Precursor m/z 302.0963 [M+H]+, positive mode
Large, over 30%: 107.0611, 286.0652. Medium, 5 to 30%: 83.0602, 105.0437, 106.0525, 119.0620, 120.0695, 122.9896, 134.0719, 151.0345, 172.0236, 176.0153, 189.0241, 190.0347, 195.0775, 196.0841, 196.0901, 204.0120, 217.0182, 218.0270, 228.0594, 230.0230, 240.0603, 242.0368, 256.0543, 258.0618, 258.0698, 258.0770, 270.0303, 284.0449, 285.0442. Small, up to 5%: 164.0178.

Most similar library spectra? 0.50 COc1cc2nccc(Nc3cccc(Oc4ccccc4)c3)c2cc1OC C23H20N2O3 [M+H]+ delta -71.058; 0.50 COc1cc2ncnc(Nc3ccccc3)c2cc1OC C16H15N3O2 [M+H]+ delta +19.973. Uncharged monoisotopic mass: 301.0885. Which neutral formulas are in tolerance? C15H15N3O2S (+1.7 ppm), C12H14ClF2N5 (-5.2 ppm), C7H11F4N7O2 (-6.7 ppm), C17H16ClNO2 (+6.9 ppm); 45 CHNOPSFCl formulas within 10 ppm. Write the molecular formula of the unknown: C15H15N3O2S. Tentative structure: COc1cc2nc(C=Cc3nccn3C)sc2cc1OC. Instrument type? Bruker timsTOF Pro 2. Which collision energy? 60 eV. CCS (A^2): 177.6.
